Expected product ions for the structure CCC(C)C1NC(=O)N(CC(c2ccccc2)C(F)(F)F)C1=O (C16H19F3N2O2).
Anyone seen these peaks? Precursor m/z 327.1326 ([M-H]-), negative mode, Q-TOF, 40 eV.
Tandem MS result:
strong	98.012 [C3H2N2O2-]	155.083 [C7H11N2O2-]	157.078
medium	100.008	109.078 [C6H9N2-]	267.112 [C14H14F3N2-]
weak	167.064	224.108 [C15H14NO-]
Collision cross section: 168.7
